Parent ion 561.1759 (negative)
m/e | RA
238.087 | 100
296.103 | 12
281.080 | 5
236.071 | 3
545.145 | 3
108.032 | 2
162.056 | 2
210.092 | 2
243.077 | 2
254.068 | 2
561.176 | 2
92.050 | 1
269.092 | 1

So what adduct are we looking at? [M-H]-. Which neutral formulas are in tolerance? C32H26N4O6 (-3.7 ppm), C30H28ClF5N2O (+3.8 ppm), C17H33ClF5N6O5P (-4.8 ppm), C15H35FN4O15S (+5.0 ppm); 323 CHNOPSFCl formulas within 5 ppm. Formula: C32H26N4O6. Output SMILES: c1(NC(=O)c2cc3c(n(-c4ccccc4)c2=O)CCCC3=O)ccc(Oc2ccnc3cc(OC)c(OC)cc23)cn1. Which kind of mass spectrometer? Orbitrap ID-X. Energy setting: NCE 45%.
